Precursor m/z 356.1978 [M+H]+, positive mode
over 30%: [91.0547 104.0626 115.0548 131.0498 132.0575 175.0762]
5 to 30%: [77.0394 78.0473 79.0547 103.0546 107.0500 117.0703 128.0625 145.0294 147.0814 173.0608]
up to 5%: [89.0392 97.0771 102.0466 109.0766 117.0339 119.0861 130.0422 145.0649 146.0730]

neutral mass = 355.1896
formula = C20H25N3O3
diagnostic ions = 91.0547 = benzyl/tropylium, 77.0394 = phenyl
groups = amide; methoxy; benzene ring; pyrazole
smiles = COc1ccc(C(=O)NC2CCOC2c2cn(C)nc2C)cc1C1CC1
name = 3-cyclopropyl-N-[(2R,3S)-2-(1,3-dimethyl-1H-pyrazol-4-yl)oxolan-3-yl]-4-methoxybenzamide
instrument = Bruker timsTOF Pro 2
collision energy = 60 eV
ccs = 197.4
